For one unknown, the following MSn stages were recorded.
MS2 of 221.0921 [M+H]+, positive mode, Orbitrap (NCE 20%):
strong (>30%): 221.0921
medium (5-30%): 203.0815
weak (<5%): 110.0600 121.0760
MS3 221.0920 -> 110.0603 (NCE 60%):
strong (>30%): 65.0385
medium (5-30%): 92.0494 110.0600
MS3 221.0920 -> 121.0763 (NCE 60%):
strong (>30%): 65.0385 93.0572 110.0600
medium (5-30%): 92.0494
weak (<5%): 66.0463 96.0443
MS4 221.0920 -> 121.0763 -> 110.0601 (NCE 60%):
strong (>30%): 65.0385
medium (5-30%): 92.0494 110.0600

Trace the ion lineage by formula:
C11H13N2O3+ -(C5H5NO2)-> C6H8NO+
C11H13N2O3+ -(C4H4O3)-> C7H9N2+
Question: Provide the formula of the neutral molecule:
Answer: C11H12N2O3
Question: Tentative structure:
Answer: O=C(O)C1CC(=O)N(Cc2ccccn2)C1
